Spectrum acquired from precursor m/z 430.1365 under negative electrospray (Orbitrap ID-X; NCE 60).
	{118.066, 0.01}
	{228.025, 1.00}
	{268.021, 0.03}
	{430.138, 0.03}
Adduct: [M-H]-
Candidate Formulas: C14H22ClN9O5 (+1.2 ppm), C20H19F6N3O (+1.3 ppm), C19H24ClF2N3O4 (+3.3 ppm); 95 CHNOPSFCl formulas within 5 ppm
Formula: C20H19F6N3O
Rdbe: 10
Smiles: O=C(CN1CCN(c2ccccc2)CC1)Nc1cc(C(F)(F)F)cc(C(F)(F)F)c1
